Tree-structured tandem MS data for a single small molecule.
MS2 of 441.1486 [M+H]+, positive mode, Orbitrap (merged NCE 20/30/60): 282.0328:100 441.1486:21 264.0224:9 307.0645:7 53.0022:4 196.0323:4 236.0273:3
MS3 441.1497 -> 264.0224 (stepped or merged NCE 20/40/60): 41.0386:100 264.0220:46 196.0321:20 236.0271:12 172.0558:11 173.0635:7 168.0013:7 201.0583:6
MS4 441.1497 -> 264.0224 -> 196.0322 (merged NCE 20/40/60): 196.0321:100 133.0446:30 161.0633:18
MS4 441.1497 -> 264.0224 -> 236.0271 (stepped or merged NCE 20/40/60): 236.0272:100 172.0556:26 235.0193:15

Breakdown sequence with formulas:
C23H23ClFN4O2+ -(C10H15N3)-> C13H8ClFNO2+ -(C3O2)-> C10H8ClFN+
C23H23ClFN4O2+ -(C10H15N3)-> C13H8ClFNO2+ -(CO)-> C12H8ClFNO+
Q: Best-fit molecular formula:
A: C23H22ClFN4O2
Q: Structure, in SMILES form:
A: Cc1ccncc1N1CCN(C(=O)c2cn(C3CC3)c3cc(Cl)c(F)cc3c2=O)CC1
